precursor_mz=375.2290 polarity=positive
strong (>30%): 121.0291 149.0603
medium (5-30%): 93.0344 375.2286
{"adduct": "[M+H]+", "formula": "C21H30N2O4", "precursor_ion": "C21H31N2O4+", "fragments": "149.0603 C9H9O2+, 121.0291 C7H5O2+, 93.0344 C6H5O+", "smiles": "O1CCC(CCC(=O)NC2CCN(C(=O)c3ccc(OCC)cc3)CC2)C1", "instrument": "Bruker timsTOF Pro 2", "collision_energy": "20/40/60 eV combined", "ccs": "191.8"}
